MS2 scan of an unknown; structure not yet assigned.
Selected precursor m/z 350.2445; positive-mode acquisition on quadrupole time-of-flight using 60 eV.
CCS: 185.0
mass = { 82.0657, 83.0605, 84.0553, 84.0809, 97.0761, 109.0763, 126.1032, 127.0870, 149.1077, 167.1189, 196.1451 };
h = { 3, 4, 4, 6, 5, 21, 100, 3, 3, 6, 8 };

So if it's [M+H]+, the molecule itself is 350.2445 - 1.0073 = 349.2372 Da.
17 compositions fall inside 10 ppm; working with C19H31N3O3 (+2.0 ppm; RDBE 6).
Breaking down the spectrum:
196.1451 C10H18N3O+, loss of C9H14O2
167.1189 C9H15N2O+, loss of C10H17NO2
149.1077 C9H13N2+, loss of C10H19NO3
126.1032 C6H12N3+, loss of C13H20O3
109.0763 C6H9N2+, loss of C13H23NO3
97.0761 C5H9N2+, loss of C14H23NO3
84.0809 C5H10N+, loss of C14H22N2O3; tetrahydropyridinium (piperidine type)
83.0605 C4H7N2+, loss of C15H25NO3
82.0657 C5H8N+, loss of C14H24N2O3
Fragment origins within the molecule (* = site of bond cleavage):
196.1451 *N1CCCC(c2noc(C(C)C)n2)C1
84.0809 *C1CCCN(*)C1
82.0657 *C1CCCN(*)C1
Confirmed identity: 2-(cyclopentyloxy)-1-{3-[5-(propan-2-yl)-1,2,4-oxadiazol-3-yl]piperidin-1-yl}butan-1-one, C19H31N3O3, CCC(OC1CCCC1)C(=O)N1CCCC(c2noc(C(C)C)n2)C1
